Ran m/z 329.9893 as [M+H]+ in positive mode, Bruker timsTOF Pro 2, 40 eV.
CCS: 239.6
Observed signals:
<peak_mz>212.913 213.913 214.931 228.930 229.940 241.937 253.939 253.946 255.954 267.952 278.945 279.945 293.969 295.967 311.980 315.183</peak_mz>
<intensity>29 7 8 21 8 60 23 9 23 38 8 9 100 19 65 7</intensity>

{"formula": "C11H12BrN3O2S", "neutral_losses": "H2O (water) to 311.980; H4O2 (two waters) to 293.969", "smiles": "C1(CO)CC(O)CN1c1ncc2scc(Br)c2n1"}
